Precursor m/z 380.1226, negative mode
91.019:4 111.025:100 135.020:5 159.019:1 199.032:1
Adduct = [M-H]-
Formula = C18H18F3N3O3
Fragments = 135.020 C6H3N2O2-, 111.025 C6H4FO-, 91.019 C6H3O-
Smiles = O=C(Nc1cccnc1OCC(F)F)N1CCC(Oc2cccc(F)c2)C1
Instrument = Bruker timsTOF Pro 2
Collision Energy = 40 eV
Ccs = 191.3
